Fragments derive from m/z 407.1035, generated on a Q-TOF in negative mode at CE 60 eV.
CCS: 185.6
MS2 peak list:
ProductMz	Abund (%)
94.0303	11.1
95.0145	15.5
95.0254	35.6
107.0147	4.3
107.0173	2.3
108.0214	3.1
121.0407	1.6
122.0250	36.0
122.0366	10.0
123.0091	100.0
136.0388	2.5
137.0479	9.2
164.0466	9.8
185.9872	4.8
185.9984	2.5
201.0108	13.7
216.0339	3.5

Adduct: [M-H]-
Formula: C17H20N4O6S
Smiles: COc1ccc(S(=O)(=O)N2CCN(C(=O)c3ccc(=O)[nH]n3)CC2)cc1OC
